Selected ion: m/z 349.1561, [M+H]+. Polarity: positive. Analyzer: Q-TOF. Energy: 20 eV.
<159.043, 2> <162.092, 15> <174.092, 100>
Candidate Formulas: C21H20N2O3 (+4.1 ppm), C17H24F3O2P (+6.4 ppm), C26H20O (-7.4 ppm); 66 CHNOPSFCl formulas within 10 ppm
Formula: C21H20N2O3
Name: N-{[4-(2-oxopyrrolidin-1-yl)phenyl]methyl}-2H-chromene-3-carboxamide
Smiles: O=C(NCc1ccc(N2CCCC2=O)cc1)C1=Cc2ccccc2OC1
